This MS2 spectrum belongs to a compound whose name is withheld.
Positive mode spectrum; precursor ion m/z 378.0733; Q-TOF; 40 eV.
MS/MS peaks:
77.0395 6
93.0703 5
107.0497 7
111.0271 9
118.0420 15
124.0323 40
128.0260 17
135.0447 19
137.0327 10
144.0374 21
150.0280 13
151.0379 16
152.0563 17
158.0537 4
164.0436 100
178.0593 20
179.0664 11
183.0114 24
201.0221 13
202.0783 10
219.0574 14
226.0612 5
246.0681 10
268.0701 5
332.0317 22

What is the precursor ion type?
[M+H]+
Provide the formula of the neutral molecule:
C14H14F3N3O4S
SMILES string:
FC(F)(F)c1c(NS(=O)(=O)c2ccc(C(=O)O)cc2C)cnn1CC
Q: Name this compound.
4-{[1-ethyl-5-(trifluoromethyl)-1H-pyrazol-4-yl]sulfamoyl}-3-methylbenzoic acid
